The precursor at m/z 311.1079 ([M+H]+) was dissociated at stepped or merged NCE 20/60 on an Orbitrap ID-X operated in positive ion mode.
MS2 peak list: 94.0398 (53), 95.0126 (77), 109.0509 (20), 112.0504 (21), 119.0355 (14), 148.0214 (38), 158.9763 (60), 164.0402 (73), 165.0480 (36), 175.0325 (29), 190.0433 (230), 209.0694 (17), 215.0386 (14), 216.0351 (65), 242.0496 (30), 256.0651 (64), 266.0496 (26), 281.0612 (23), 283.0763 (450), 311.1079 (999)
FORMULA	C15H14N6S
SMILES	CCn1cnc2c(Nc3ccc4sc(C)nc4c3)ncnc21
NAME	9-ethyl-N-(2-methyl-1,3-benzothiazol-5-yl)-9H-purin-6-amine
